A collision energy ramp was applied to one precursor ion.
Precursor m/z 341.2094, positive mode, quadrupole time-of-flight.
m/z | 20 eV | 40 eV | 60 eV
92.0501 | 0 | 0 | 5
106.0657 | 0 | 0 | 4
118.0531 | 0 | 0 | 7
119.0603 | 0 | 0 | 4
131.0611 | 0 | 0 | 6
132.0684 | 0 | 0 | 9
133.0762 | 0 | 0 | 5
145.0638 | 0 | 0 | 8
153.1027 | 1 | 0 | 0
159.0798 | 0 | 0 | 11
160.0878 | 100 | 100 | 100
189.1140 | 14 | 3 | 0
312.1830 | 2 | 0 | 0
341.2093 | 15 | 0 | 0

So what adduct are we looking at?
[M+H]+
Which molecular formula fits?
C18H24N6O
Best-matching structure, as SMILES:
Cc1nn(C)c2ncc(CNCC3CCCOC3c3ccn[nH]3)cc12
